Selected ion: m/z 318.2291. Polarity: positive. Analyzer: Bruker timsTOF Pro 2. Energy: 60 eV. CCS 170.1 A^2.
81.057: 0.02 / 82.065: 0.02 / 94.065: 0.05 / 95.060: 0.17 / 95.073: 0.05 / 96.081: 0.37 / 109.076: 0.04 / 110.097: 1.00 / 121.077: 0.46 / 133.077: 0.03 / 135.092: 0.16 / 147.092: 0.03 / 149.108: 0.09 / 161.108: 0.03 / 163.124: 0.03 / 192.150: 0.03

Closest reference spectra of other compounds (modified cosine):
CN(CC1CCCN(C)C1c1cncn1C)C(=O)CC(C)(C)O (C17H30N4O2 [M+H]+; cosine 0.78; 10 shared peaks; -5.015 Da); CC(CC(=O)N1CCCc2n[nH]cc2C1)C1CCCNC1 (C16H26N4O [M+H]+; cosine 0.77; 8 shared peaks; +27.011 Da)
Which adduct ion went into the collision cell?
[M+H]+
Formulas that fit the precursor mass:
C17H27N5O (+0.8 ppm), C17H35NS2 (+2.3 ppm), C14H28FN5O2 (-2.8 ppm), C16H32ClN3O (-4.9 ppm), C16H31NO5 (+5.0 ppm); 9 CHNOPSFCl formulas within 10 ppm
Which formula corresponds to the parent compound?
C17H27N5O
Fragmentation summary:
121.077 C7H9N2+, 110.097 C7H12N+, 96.081 C6H10N+
Structure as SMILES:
n1(C)ccnc1CC1CCCN(CCC(=O)N(C)CCC#N)C1
